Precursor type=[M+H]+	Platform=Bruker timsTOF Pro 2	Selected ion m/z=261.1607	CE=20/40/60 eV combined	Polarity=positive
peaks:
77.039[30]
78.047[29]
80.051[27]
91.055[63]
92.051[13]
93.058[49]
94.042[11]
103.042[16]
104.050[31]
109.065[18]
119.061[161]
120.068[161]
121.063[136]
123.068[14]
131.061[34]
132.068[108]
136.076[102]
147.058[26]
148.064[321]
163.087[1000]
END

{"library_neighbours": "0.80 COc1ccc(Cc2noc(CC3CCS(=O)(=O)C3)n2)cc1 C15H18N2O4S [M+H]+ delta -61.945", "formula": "C15H20N2O2", "fragments": "163.087 C9H11N2O+, 148.064 C8H8N2O+, 121.063 C8H9O+, 120.068 C7H8N2+, 119.061 C7H7N2+", "diagnostic_ions": "91.055 = benzyl/tropylium, 77.039 = phenyl", "smiles": "c1(CC(C)CC)nc(Cc2cccc(OC)c2)no1"}
